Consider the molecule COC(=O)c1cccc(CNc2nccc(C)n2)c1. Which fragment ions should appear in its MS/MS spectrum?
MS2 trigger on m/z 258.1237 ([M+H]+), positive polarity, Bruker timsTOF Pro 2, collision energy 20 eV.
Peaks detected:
peaks <- data.frame(mzs = c(119.050, 122.072, 149.060, 226.098, 258.125),
  intensities = c(3.8, 5.2, 100.0, 8.8, 54.0),
  annotation = c("C8H7O+", "C6H8N3+", "C9H9O2+", "C13H12N3O+", "C14H16N3O2+"))
CCS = 160.0
